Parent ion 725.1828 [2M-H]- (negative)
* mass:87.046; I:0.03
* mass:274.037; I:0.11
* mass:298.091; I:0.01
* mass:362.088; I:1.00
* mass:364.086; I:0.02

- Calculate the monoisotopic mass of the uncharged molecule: 363.0952
- Formula: C15H19F2NO5S
- Ion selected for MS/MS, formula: C30H37F4N2O10S2-
- Assign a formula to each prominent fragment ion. 87.046 C4H7O2-
- Suggested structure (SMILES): c1c(F)cc(F)cc1S(=O)(=O)N1CCC(O)(C(C)(C)C(=O)O)CC1
- Which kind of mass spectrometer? Bruker timsTOF Pro 2
- Collision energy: 40 eV
- CCS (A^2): 252.7
